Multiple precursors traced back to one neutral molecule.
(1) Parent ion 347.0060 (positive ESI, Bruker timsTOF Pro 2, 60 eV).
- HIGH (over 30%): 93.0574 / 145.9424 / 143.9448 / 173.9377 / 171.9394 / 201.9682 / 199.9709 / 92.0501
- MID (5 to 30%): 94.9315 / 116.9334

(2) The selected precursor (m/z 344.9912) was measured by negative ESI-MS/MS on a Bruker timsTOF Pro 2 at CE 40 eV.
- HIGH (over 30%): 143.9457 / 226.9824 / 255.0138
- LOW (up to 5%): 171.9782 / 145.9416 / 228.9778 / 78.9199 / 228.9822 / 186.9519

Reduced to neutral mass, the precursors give 345.9987 from 347.0060 as [M+H]+; 345.9985 from 344.9912 as [M-H]-.
Question: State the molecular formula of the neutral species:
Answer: C12H15BrN2O3S
Question: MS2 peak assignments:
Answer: from the [M+H]+ precursor, 199.9709 C7H7BrNO+, 171.9394 C5H3BrNO+, 143.9448 C4H3BrN+, 93.0574 C6H7N+, 92.0501 C6H6N+
Question: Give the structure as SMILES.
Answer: CCn1cc(Br)cc1C(=O)NC1(C(=O)O)CCSC1
